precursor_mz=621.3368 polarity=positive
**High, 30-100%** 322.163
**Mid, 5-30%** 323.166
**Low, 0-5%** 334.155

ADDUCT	[2M+Na]+
FORMULA	C15H25NO5
FRAGMENTS	322.163 C15H25NNaO5+
INSTRUMENT	Bruker timsTOF Pro 2
COLLISION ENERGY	40 eV
CCS	235.3
